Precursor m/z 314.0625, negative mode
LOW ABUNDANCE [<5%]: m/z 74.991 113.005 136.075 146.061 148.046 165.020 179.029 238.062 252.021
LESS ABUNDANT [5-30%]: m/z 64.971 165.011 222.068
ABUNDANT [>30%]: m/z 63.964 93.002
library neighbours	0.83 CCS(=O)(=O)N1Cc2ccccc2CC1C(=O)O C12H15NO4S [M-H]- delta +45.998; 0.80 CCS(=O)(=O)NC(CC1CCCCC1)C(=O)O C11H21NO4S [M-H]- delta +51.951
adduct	[M-H]-
candidate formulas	C12H12ClF2N5O (-0.2 ppm), C14H18ClNO3S (+0.6 ppm), C13H18NO4PS (+1.1 ppm), C12H20ClF2NS2 (+1.3 ppm), C9H12F3N3O6 (+6.2 ppm); 61 CHNOPSFCl formulas within 10 ppm
formula	C14H18ClNO3S
precursor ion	C14H17ClNO3S-
fragments	222.068 C12H13ClNO-; 165.011 C9H6ClO-; 93.002 C2H5O2S-; 74.991 C2H3OS-; 63.964 O2S-
name	3-(2-chlorophenyl)-N-[(2S,3S)-2-methyl-1,1-dioxo-1lambda6-thiolan-3-yl]propanamide
smiles	CC1C(NC(=O)CCc2ccccc2Cl)CCS1(=O)=O
instrument	Bruker timsTOF Pro 2
collision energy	40 eV
ccs	172.3
